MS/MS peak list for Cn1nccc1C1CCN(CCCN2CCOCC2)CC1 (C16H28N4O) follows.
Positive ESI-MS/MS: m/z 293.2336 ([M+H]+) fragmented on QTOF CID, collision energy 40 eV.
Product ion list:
mz: [70.065, 95.061, 98.096, 100.076, 107.061, 121.075, 128.107, 135.092, 137.108, 178.134, 206.166]
I: [6, 2, 3, 92, 5, 3, 100, 17, 13, 87, 77]
CCS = 171.7
